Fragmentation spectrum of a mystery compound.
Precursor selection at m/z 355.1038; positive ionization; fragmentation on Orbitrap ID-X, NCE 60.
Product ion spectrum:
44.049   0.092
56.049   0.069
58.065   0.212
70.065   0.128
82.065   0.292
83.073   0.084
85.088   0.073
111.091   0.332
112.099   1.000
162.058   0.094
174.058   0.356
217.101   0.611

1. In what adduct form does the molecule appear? [M+H]+
2. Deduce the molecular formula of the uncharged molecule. C12H17F3N4O3S
3. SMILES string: O=S(=O)(C1CC1)N1CCCN(Cc2nnc(C(F)(F)F)o2)CC1
